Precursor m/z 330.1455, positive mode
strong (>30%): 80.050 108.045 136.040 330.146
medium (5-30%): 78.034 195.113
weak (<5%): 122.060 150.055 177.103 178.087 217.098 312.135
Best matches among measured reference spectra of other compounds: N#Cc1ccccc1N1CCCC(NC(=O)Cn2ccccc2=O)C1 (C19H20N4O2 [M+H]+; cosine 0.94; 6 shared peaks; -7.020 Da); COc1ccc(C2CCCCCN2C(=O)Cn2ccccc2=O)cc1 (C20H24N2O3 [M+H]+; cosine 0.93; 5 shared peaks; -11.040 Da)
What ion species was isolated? [M+H]+
Chemical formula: C17H19N3O4
Give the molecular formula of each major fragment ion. 312.135 C17H18N3O3+; 195.113 C10H15N2O2+; 136.040 C7H6NO2+; 108.045 C6H6NO+; 80.050 C5H6N+; 78.034 C5H4N+
Identify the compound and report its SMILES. n1(CC(=O)NC2CCOC2c2ccc(OC)nc2)ccccc1=O
Instrument: Bruker timsTOF Pro 2
Energy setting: stepped 20/40/60 eV
CCS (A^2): 168.8
